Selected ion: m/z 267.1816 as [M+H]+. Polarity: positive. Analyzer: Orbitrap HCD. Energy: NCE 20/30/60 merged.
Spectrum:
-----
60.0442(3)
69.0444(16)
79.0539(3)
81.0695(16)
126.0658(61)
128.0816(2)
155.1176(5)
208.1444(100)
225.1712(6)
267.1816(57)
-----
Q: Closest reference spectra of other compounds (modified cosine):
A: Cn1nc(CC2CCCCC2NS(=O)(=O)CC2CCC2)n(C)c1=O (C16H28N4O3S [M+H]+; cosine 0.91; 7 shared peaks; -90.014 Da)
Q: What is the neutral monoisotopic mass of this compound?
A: 266.1743
Q: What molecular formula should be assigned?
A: C13H22N4O2
Q: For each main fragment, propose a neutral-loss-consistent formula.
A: 208.1444 C11H18N3O+; 126.0658 C5H8N3O+; 81.0695 C6H9+
Q: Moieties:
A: amide
Q: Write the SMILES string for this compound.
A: CC(=O)NC1CCCCC1Cc1nn(C)c(=O)n1C
